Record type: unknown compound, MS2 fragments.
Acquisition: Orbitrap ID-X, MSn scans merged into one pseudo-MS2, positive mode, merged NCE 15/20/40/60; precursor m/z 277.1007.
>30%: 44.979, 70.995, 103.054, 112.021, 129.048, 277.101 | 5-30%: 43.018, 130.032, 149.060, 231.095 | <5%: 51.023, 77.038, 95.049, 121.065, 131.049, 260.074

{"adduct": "[M+H]+", "formula": "C14H16N2O2S", "groups": "carboxylic acid; secondary amine; benzene ring; thiazole", "smiles": "n1c(CNC(C)(C(=O)O)c2ccccc2)csc1C", "name": "2-{[(2-methyl-1,3-thiazol-4-yl)methyl]amino}-2-phenylpropanoic acid"}
